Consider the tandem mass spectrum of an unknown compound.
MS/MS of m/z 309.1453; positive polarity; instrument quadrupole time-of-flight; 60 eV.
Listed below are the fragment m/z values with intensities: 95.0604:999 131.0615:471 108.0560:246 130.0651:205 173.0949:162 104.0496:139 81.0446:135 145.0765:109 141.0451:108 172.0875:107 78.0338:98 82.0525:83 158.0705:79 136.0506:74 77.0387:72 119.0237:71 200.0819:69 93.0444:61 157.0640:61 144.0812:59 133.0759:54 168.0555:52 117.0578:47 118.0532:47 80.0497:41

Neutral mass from [M+H]+: 309.1453 - 1.0073 = 308.1380 Da.
Note: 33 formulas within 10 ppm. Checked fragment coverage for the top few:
C16H16N6O -1.7 ppm, 100%
C13H17FN6O2 -5.4 ppm, 99%
C16H21FN2OS +7.0 ppm, 94%
C14H21N4O2P -7.1 ppm, 99%
C15H21ClN4O -7.7 ppm, 94%
Parsimony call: C16H16N6O (-1.7 ppm, RDBE 12) beats C13H17FN6O2, which covers the fragments equally but needs more heteroatom kinds.
Peak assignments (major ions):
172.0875 C10H10N3+, loss of C6H7N3O
141.0451 C9H5N2+, loss of C7H12N4O
108.0560 C5H6N3+, loss of C11H11N3O
95.0604 C5H7N2+, loss of C11H10N4O
82.0525 C4H6N2+, loss of C12H11N4O
81.0446 C4H5N2+, loss of C12H12N4O
78.0338 C5H4N+, loss of C11H13N5O
Substructure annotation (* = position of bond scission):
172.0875 *c1ccc(-n2nc(C)cc2C)nc1
108.0560 *Nc1ccc(N)nc1
95.0604 *n1nc(C)cc1C
Final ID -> Cc1cc(C)n(-c2ccc(C(=O)Nc3ccc(N)nc3)cn2)n1 | C16H16N6O
